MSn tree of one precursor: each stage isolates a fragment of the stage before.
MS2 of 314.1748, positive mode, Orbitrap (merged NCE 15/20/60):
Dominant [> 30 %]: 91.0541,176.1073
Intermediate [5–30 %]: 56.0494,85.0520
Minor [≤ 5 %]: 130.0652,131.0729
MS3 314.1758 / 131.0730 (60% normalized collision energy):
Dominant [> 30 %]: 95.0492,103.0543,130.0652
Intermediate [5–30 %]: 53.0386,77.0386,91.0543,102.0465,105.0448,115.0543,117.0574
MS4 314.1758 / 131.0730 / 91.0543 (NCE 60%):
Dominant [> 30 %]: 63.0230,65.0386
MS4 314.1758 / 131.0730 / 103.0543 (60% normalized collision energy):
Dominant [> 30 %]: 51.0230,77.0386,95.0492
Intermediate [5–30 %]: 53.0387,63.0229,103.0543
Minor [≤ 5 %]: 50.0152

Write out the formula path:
C19H24NO3+, minus C10H15O3 gives C9H9N+, minus C2H2N gives C7H7+
C19H24NO3+, minus C10H15O3 gives C9H9N+, minus CH2N gives C8H7+
Precursor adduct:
[M+H]+
Q: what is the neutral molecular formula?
C19H23NO3
To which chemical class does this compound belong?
Benzenoids > Phenol ethers
Identify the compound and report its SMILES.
CCOc1ccccc1OC(c1ccccc1)C1CNCCO1
Compound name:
Reboxetine
